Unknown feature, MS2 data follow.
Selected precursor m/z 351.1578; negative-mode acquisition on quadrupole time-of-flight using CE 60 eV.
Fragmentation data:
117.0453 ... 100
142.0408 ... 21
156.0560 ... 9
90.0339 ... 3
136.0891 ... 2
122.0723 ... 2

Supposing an [M-H]- ion, M works out to 351.1578 + 1.0073 = 352.1651 Da.
Taking C18H20N6O2 from the 58 candidates at 10 ppm (+0.9 ppm error, RDBE 12).
MS2 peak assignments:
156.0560 C9H6N3-, loss of C9H13N3O2
142.0408 C8H4N3-, loss of C10H15N3O2
117.0453 C7H5N2-, loss of C11H14N4O2
All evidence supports C18H20N6O2 with the connectivity CN(C)c1nccc(C2CN(C(=O)c3n[nH]c4ccccc34)CCO2)n1.
